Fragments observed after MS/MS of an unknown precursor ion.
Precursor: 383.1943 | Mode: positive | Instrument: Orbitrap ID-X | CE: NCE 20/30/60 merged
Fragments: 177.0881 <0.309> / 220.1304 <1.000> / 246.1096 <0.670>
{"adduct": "[M+H]+", "neutral_mass": "382.1866", "precursor_ion": "C18H23N8O2+", "fragments": "246.1096 C10H12N7O+; 220.1304 C9H14N7+; 177.0881 C7H9N6+", "formula": "C18H22N8O2", "rdbe": "12", "groups": "urea, benzene ring, piperazine, pyrimidine", "smiles": "CCOc1ccc(NC(=O)N2CCN(c3ncnc4c3nnn4C)CC2)cc1"}
